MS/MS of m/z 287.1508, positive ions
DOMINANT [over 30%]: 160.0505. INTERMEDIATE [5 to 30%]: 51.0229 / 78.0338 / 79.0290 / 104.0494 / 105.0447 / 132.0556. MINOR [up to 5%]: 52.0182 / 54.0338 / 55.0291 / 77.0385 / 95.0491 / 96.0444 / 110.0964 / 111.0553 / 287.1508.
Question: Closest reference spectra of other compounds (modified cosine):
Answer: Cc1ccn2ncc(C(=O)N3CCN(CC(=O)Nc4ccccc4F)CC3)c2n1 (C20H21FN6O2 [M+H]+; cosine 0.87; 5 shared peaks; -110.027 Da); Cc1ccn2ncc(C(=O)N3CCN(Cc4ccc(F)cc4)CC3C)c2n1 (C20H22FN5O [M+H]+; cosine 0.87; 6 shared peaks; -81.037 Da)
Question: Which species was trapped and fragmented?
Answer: [M+H]+
Question: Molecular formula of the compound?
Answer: C15H18N4O2
Question: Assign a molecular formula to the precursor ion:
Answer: C15H19N4O2+
Question: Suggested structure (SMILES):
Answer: CC1(C)OCC2CC21NC(=O)c1cnn2ccc(N)cc12
Question: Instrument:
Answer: Orbitrap ID-X, MSn scans merged into one pseudo-MS2
Question: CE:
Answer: NCE 20/30/40/60 merged
